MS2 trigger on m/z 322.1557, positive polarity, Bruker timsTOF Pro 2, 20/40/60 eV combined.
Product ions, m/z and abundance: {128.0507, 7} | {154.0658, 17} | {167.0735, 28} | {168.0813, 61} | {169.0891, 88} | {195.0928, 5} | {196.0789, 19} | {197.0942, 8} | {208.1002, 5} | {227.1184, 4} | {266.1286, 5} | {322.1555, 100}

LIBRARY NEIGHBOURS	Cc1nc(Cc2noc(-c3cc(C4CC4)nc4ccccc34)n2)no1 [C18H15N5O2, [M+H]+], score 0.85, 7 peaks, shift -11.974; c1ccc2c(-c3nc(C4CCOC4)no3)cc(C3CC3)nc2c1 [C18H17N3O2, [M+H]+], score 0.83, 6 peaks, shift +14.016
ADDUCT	[M+H]+
NEUTRAL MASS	321.1477
CANDIDATE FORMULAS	C19H19N3O2 (+2.2 ppm), C8H21F2N5O6 (+7.6 ppm), C14H17F2N7 (-9.1 ppm), C17H18F3N3 (+9.8 ppm); 34 CHNOPSFCl formulas within 10 ppm
FORMULA	C19H19N3O2
RDBE	12
SMILES	C(=O)(c1cc(C2CC2)nc2ccccc12)N(C)Cc1cc(C)on1
